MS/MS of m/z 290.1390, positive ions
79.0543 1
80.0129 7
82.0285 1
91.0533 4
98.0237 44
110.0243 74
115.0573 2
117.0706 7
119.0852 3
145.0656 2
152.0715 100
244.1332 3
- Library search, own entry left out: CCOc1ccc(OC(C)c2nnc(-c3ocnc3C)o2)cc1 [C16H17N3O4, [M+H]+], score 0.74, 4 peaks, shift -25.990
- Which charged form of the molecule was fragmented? [M+H]+
- What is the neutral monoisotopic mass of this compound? 289.1314
- What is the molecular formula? C16H19NO4
- Which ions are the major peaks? 152.0715 C8H10NO2+; 117.0706 C9H9+; 110.0243 C5H4NO2+; 98.0237 C4H4NO2+; 91.0533 C7H7+; 80.0129 C4H2NO+
- Report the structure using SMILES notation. CC(C)C(C(=O)O)N1C(=O)C2C3C=CC(C4CC34)C2C1=O
- Putative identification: 2-{3,5-dioxo-4-azatetracyclo[5.3.2.0^{2,6}.0^{8,10}]dodec-11-en-4-yl}-3-methylbutanoic acid
- Instrument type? Bruker timsTOF Pro 2
- Collision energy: 40 eV
- CCS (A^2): 159.4
